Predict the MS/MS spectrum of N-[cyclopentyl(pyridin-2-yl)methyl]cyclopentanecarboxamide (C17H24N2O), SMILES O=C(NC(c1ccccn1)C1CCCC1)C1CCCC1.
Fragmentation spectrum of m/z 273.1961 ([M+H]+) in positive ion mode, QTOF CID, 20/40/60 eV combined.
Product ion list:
large: 160.1125 [C11H14N+],273.1968 [C17H25N2O+] | medium: 93.0579 [C6H7N+],94.0656 [C6H8N+],106.0658 [C7H8N+],177.1395 [C11H17N2+] | small: 117.0581 [C8H7N+],118.0658 [C8H8N+],130.0658 [C9H8N+],132.0815 [C9H10N+],255.1861 [C17H23N2+]
